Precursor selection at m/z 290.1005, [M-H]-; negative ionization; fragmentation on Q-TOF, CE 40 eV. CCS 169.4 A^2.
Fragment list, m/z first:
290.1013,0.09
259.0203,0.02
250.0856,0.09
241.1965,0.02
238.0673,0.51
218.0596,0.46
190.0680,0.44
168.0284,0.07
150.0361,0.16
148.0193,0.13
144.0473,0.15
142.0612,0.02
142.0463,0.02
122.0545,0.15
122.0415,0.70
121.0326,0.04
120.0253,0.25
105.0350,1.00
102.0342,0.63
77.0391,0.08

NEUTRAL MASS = 291.1071
PRECURSOR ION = C16H14F2NO2-
FORMULA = C16H15F2NO2
SMILES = COC(C(=O)Nc1cccc(C(F)F)c1)c1ccccc1
NAME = N-[3-(difluoromethyl)phenyl]-2-methoxy-2-phenylacetamide
